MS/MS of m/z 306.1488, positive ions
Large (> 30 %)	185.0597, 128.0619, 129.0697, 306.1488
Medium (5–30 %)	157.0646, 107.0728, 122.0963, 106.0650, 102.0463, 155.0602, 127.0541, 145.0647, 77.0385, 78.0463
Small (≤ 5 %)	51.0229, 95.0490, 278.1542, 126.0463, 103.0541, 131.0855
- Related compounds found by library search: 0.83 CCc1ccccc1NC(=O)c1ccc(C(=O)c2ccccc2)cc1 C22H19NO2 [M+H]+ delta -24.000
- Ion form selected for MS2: [M+H]+
- Formula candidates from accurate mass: C20H19NO2 (-0.2 ppm), C10H17F2N7O2 (+1.1 ppm), C9H22ClF2N5O2 (-4.9 ppm); 16 CHNOPSFCl formulas within 5 ppm
- What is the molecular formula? C20H19NO2
- Fragment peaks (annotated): 185.0597 C12H9O2+; 157.0646 C11H9O+; 129.0697 C10H9+; 128.0619 C10H8+; 107.0728 C7H9N+
- Identify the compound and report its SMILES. Cc1ccc(C)c(NC(=O)C2=Cc3ccc(C)cc3OC=C2)c1
- MS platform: Orbitrap ID-X, MSn scans merged into one pseudo-MS2
- Energy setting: merged NCE 20/30/40/60
